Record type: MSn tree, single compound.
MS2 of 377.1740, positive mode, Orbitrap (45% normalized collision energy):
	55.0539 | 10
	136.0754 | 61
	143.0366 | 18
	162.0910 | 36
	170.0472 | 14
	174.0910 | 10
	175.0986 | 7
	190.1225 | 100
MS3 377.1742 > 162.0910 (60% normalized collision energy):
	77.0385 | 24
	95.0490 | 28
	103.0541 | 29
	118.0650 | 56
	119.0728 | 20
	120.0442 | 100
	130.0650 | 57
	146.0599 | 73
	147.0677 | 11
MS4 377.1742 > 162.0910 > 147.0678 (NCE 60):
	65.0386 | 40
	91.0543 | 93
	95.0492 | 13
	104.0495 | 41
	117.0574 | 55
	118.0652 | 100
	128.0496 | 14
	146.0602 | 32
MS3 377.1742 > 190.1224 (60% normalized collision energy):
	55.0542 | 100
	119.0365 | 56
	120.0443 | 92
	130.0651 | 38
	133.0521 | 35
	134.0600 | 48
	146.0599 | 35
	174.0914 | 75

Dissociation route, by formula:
C19H26ClN4O2+ -(C9H14ClN3O)-> C10H12NO+ -(CH3)-> C9H9NO+
C19H26ClN4O2+ -(C7H10ClN3O)-> C12H16NO+
{"adduct": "[M+H]+", "formula": "C19H25ClN4O2", "smiles": "COc1ccccc1N1CCC(NC(=O)Cn2nc(C)c(Cl)c2C)CC1"}
